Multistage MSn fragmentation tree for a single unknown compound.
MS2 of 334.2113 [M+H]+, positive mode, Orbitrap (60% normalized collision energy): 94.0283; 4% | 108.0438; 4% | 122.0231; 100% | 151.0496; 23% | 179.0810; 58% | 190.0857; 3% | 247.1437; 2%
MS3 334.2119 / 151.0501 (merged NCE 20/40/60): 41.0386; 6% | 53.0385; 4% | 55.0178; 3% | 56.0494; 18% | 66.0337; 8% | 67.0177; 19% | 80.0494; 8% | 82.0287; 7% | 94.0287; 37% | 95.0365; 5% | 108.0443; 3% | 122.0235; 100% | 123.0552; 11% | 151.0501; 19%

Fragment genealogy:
C18H28N3O3+, minus C11H21NO gives C7H7N2O2+
FORMULA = C18H27N3O3
SMILES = N1(CCCNC(=O)c2ccnc(OC3CCCC3)c2)CCOCC1
